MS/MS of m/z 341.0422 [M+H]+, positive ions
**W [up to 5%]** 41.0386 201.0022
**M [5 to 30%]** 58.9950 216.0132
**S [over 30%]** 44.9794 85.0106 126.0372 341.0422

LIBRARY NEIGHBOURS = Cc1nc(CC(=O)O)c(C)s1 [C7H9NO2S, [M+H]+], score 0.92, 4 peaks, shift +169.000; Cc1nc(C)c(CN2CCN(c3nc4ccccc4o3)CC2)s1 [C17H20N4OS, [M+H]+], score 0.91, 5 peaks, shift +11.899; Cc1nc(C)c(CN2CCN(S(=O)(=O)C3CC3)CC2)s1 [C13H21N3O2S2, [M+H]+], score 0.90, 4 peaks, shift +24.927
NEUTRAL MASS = 340.0357
FORMULA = C13H17BrN4S
PRECURSOR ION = C13H18BrN4S+
SMILES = Cc1nc(C)c(CN2CC(Cn3cc(Br)cn3)C2)s1
INSTRUMENT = Orbitrap ID-X, MSn scans merged into one pseudo-MS2
COLLISION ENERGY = merged NCE 20/30/40/60
